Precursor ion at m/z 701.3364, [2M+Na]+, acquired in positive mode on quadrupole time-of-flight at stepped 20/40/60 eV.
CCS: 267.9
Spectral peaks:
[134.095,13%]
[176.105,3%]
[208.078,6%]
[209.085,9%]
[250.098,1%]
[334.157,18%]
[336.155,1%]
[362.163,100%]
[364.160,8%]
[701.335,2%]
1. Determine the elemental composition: C15H25N5O2S
2. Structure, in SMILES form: CC1CC(C)CN(C(=O)CSc2nnnn2C2CCOCC2)C1
